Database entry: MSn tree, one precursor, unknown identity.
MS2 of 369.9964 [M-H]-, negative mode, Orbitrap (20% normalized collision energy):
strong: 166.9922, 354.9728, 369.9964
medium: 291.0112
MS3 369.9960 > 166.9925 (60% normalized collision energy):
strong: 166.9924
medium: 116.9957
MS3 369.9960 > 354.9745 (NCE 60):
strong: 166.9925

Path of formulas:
C13H6F6NO3S- -(CH3)-> C12H3F6NO3S-
{"formula": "C13H7F6NO3S", "class": "Sulfanilides", "smiles": "COc1ccc(NS(=O)(=O)c2c(F)c(F)c(F)c(F)c2F)cc1F", "name": "Batabulin"}
